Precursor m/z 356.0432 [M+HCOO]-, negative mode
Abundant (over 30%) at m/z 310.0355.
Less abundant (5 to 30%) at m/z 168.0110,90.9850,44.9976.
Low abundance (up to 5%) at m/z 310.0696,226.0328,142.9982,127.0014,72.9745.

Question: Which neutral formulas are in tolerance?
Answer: C14H14FNO2S2 (0.0 ppm), C10H11F2NO8 (-0.9 ppm), C16H10ClN3O2 (-3.7 ppm), C7H11F2N7OS2 (+5.0 ppm); 37 CHNOPSFCl formulas within 5 ppm
Question: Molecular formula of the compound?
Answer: C14H14FNO2S2
Question: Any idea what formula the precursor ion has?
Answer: C15H15FNO4S2-
Question: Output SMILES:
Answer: O=C(CSc1ccc(F)cc1)NCC(O)c1ccsc1
Question: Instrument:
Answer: Orbitrap ID-X
Question: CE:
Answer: 15% (normalized)
